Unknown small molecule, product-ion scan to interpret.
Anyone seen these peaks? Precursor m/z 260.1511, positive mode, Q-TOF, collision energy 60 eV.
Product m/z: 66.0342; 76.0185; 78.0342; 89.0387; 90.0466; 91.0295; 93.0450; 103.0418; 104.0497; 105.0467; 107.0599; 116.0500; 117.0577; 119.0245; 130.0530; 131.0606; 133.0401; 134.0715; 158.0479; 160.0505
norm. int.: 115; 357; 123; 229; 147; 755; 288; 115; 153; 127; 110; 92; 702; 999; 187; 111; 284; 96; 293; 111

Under [M+H]+, neutral M equals 260.1511 - 1.0073 = 259.1438 Da.
The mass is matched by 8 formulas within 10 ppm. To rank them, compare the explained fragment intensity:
C13H17N5O +2.0 ppm, 98%
C10H18FN5O2 -2.4 ppm, 41%
C11H22N3O2P -4.4 ppm, 41%
C12H22ClN3O -5.1 ppm, 10%
Most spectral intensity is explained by C13H17N5O; it sits at +2.0 ppm with RDBE 8.
Proposed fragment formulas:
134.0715 C7H8N3+, loss of C6H10N2O
133.0401 C7H5N2O+, loss of C6H13N3
119.0245 C6H3N2O+, loss of C7H15N3
105.0467 C6H5N2+, loss of C7H13N3O
93.0450 C5H5N2+, loss of C8H13N3O
91.0295 C5H3N2+, loss of C8H15N3O
78.0342 C5H4N+, loss of C8H14N4O
76.0185 C5H2N+, loss of C8H16N4O
66.0342 C4H4N+, loss of C9H14N4O
Which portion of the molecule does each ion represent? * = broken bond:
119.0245 *C(=O)Nc1ccc(*)nc1
93.0450 *Nc1ccc(*)nc1
91.0295 *Nc1ccc(*)nc1
78.0342 *c1ccc(*)nc1
The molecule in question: 3-(2-methylpropyl)-1-[6-(1H-pyrazol-1-yl)pyridin-3-yl]urea (C13H17N5O), SMILES CC(C)CNC(=O)Nc1ccc(-n2cccn2)nc1.
